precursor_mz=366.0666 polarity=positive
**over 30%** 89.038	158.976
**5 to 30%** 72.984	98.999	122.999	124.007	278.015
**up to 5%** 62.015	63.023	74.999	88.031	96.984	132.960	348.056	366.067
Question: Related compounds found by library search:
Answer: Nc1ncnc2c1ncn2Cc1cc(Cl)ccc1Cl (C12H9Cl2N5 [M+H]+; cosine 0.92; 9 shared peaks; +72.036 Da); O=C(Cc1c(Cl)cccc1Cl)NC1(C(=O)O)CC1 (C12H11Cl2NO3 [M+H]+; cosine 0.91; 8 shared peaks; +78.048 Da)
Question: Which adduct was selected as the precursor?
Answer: [M+H]+
Question: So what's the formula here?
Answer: C18H17Cl2NO3
Question: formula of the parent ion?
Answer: C18H18Cl2NO3+
Question: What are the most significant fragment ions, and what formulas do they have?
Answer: 348.056 C18H16Cl2NO2+; 158.976 C7H5Cl2+; 124.007 C7H5Cl+; 122.999 C7H4Cl+; 89.038 C7H5+
Question: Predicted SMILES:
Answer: CC(C)C(=O)Nc1cccc(C(=O)OCc2ccc(Cl)c(Cl)c2)c1
Question: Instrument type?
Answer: Orbitrap ID-X, MSn scans merged into one pseudo-MS2
Question: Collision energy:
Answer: stepped or merged NCE 20/30/40/60
